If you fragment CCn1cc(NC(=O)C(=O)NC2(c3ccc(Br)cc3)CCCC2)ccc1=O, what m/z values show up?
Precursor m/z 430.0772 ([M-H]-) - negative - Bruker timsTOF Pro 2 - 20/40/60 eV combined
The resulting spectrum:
mz,intensity,formula
108.0324,100,C5H4N2O-
137.0714,64,C7H9N2O-
430.0767,61,C20H21BrN3O3-
78.9185,30,Br-
135.0191,25,C6H3N2O2-
203.1200,12,C12H15N2O-
Collision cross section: 223.3
